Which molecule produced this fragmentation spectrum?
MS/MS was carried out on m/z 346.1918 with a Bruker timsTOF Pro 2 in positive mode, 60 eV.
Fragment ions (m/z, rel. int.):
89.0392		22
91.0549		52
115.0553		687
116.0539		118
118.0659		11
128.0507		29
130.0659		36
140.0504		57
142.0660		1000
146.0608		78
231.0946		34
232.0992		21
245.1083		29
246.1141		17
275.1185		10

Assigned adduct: [M+H]+. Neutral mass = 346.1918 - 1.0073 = 345.1845 Da.
formula_candidates=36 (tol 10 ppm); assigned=C22H23N3O; error=+1.2 ppm; rdbe=13
Peak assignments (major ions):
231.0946 C16H11N2+, loss of C6H13NO
146.0608 C9H8NO+, loss of C13H16N2
142.0660 C10H8N+, loss of C12H16N2O
140.0504 C10H6N+, loss of C12H18N2O
130.0659 C9H8N+, loss of C13H16N2O
91.0549 C7H7+, loss of C15H17N3O
Interpreted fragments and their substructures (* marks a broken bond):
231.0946 *c1cccc(NCc2cnc3ccccc3c2)c1*
146.0608 *CNc1cccc(C)c1C(*)=O
142.0660 *Cc1cnc2ccccc2c1
140.0504 *Cc1cnc2ccccc2c1
ID: Cc1cccc(NCc2cnc3ccccc3c2)c1C(=O)N1CCCC1  FORMULA: C22H23N3O
